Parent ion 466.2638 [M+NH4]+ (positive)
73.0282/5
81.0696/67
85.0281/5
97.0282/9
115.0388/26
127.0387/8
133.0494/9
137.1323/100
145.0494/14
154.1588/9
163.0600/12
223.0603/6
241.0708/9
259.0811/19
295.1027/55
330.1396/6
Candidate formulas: C21H36O10 (-1.9 ppm), C16H33N8O5P (-2.6 ppm), C14H32F3N8O3P (+2.8 ppm), C14H36N6O8S (-3.5 ppm); 73 CHNOPSFCl formulas within 5 ppm
Elemental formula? C21H36O10
For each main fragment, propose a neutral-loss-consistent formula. 295.1027 C11H19O9+, 137.1323 C10H17+, 81.0696 C6H9+
Predicted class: Fatty acyl glycosides
What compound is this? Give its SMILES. C1(O)C(COC2OCC(O)C(O)C2O)OC(OC(C)(C=C)CCC=C(C)C)C(O)C1O
What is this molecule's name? (R)-Linalyl beta-vicianoside
Which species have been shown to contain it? Vincetoxicum mongolicum
Instrument: Orbitrap ID-X
Collision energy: NCE 15
